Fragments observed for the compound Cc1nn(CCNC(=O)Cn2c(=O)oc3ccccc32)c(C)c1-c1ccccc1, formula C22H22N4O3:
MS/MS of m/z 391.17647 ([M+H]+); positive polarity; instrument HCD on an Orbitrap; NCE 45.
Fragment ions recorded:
**abundant (>30%)** 148.03915 [C8H6NO2+] 219.07658 [C11H11N2O3+] 173.10739 [C11H13N2+]
**low abundance (<5%)** 199.12306 [C13H15N2+]
